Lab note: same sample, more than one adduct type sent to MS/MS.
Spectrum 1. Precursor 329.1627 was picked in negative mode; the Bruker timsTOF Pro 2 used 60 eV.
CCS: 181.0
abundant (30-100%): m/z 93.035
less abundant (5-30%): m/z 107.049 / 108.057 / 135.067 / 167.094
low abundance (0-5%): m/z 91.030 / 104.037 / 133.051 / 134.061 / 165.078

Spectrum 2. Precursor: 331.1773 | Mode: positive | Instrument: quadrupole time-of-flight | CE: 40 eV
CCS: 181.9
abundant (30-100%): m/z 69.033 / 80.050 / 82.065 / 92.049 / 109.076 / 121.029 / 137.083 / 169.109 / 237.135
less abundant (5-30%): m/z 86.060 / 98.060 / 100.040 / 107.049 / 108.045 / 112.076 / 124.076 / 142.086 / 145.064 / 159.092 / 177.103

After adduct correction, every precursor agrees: 330.1700 from 329.1627 as [M-H]-, 330.1700 from 331.1773 as [M+H]+.
Question: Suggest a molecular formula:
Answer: C17H22N4O3
Question: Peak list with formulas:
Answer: from the [M-H]- precursor, 167.094 C7H11N4O-; 135.067 C6H7N4-; 108.057 C5H6N3-; 107.049 C7H7O-; 93.035 C6H5O-
Question: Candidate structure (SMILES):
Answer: C(CCOc1ccccc1)C(=O)N1CC(OC)C(c2c[nH]nn2)C1
